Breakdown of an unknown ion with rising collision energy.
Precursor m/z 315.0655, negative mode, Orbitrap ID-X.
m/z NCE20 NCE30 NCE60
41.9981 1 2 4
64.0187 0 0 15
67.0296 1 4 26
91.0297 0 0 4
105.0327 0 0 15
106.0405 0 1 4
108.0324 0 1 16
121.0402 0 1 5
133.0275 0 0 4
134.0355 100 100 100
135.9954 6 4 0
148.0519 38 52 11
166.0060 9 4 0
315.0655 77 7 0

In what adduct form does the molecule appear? [M-H]-
Best-fit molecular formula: C15H13ClN4O2
Best-matching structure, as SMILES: O=C(Cn1ccn2nccc2c1=O)NCc1ccc(Cl)cc1
